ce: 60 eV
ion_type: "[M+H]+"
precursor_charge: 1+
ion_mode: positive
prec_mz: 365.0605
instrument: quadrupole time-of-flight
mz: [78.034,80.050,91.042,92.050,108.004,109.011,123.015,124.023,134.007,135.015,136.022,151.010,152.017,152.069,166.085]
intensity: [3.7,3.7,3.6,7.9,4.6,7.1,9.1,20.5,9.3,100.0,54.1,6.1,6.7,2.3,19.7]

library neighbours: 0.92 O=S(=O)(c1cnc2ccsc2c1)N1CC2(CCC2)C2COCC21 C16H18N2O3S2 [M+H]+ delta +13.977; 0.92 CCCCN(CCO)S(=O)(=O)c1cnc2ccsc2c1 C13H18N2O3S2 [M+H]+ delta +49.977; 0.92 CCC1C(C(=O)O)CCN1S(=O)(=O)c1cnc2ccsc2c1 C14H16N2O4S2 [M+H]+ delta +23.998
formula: C14H15F3N2O2S2
fragments: 166.085 C7H11F3N+; 136.022 C7H6NS+
smiles: CC1C(C(F)(F)F)CCCN1S(=O)(=O)c1cnc2ccsc2c1
